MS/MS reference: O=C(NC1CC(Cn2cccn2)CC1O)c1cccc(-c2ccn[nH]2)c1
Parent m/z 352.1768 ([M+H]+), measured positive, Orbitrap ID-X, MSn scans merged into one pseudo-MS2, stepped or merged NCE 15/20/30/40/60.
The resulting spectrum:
63.0229 5% [C5H3+]
69.0446 59% [C3H5N2+]
77.0385 6% [C6H5+]
79.0541 60% [C6H7+]
89.0385 19% [C7H5+]
95.0490 15% [C6H7O+]
116.0494 14% [C8H6N+]
134.0599 11% [C8H8NO+]
142.0525 4% [C9H6N2+]
143.0603 100% [C9H7N2+]
145.0759 9% [C9H9N2+]
147.0916 51% [C9H11N2+]
164.1183 2% [C9H14N3+]
165.1023 5% [C9H13N2O+]
171.0553 60% [C10H7N2O+]
188.0819 7% [C10H10N3O+]
266.1289 5% [C16H16N3O+]
284.1396 10% [C16H18N3O2+]
334.1662 73% [C19H20N5O+]
352.1766 36% [C19H22N5O2+]
